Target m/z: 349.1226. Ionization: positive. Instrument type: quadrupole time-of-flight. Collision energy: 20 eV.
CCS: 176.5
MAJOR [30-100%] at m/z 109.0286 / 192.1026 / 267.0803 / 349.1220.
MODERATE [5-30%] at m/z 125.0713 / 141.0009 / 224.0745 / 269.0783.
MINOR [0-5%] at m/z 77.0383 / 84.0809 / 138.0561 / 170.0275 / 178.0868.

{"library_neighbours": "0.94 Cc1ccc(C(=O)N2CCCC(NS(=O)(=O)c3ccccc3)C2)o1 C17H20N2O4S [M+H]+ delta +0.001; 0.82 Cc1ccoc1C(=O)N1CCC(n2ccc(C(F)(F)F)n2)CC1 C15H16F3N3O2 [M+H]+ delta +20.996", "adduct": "[M+H]+", "candidate_formulas": "C10H26ClN4O3PS (+0.4 ppm), C17H20N2O4S (+2.7 ppm), C9H24N4O6S2 (+4.6 ppm), C13H22FN4O2PS (-9.2 ppm); 95 CHNOPSFCl formulas within 10 ppm", "formula": "C17H20N2O4S", "precursor_ion": "C17H21N2O4S+", "fragments": "267.0803 C12H15N2O3S+, 192.1026 C11H14NO2+, 109.0286 C6H5O2+", "groups": "amide, sulfonamide, benzene ring, piperidine, furan", "smiles": "Cc1ccoc1C(=O)N1CCCC(NS(=O)(=O)c2ccccc2)C1", "name": "N-[1-(3-methylfuran-2-carbonyl)piperidin-3-yl]benzenesulfonamide"}
